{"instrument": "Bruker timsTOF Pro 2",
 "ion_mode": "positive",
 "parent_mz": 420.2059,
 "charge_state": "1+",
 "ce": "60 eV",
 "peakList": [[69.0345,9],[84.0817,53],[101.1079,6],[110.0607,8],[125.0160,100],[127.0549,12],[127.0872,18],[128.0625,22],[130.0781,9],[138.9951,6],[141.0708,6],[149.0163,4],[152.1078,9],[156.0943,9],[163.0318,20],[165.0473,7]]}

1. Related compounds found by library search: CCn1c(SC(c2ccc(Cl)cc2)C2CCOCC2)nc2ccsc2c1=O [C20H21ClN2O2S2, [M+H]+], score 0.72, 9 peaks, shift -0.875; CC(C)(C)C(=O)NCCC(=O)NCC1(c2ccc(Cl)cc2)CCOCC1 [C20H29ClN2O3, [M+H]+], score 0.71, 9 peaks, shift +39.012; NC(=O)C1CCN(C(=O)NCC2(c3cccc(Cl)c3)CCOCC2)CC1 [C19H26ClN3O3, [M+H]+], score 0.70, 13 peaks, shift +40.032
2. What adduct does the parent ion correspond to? [M+H]+
3. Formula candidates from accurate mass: C21H22FN9 (+1.0 ppm), C22H30ClN3O3 (+2.5 ppm), C15H33NO12 (-3.9 ppm), C19H34Cl2F3NO (+4.0 ppm), C15H35ClN3O6P (+8.2 ppm); 111 CHNOPSFCl formulas within 10 ppm
4. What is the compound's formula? C22H30ClN3O3
5. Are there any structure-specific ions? 125.0160 = chlorobenzyl; 84.0817 = tetrahydropyridinium (piperidine type)
6. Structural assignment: O=C(NCC1(c2ccc(Cl)cc2)CCOCC1)NC1CCN(C(=O)C2CC2)CC1
7. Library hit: 3-{[4-(4-chlorophenyl)oxan-4-yl]methyl}-1-(1-cyclopropanecarbonylpiperidin-4-yl)urea
